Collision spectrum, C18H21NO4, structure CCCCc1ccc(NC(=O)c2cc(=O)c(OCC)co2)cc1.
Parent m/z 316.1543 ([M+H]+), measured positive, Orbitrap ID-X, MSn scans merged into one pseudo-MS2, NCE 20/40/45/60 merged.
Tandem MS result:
316.154[100];113.023[83];288.123[25];232.060[12];228.102[10];67.018[7];130.065[5];106.065[5];55.018[5];139.002[4];95.013[4];260.128[2]
